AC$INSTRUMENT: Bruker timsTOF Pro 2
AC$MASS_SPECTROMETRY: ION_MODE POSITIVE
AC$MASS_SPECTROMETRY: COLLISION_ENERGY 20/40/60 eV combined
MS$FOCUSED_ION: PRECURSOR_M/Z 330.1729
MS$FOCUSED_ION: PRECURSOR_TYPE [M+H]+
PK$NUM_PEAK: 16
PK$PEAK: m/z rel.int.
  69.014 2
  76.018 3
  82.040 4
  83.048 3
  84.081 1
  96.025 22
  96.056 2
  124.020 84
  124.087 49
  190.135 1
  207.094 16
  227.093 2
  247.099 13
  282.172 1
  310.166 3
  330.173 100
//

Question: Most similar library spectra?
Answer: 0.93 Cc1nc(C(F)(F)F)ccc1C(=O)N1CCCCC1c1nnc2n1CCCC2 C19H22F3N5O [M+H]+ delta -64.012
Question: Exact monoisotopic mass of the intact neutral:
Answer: 329.1652
Question: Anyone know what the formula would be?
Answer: C17H20FN5O
Question: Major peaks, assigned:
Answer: 124.087 C6H10N3+; 124.020 C6H3FNO+; 96.025 C5H3FN+
Question: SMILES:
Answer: O=C(c1ccncc1F)N1CCCCC1c1nnc2n1CCCC2
